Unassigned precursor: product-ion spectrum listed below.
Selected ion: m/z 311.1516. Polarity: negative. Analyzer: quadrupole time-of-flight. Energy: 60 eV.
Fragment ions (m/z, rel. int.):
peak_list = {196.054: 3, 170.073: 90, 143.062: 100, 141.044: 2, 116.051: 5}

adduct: [M-H]-
formula: C17H20N4O2
groups: alcohol, urea, benzene ring, pyrrolidine, pyrimidine
smiles: CC1CCN(C(=O)Nc2cnc(-c3ccccc3)nc2)C1CO
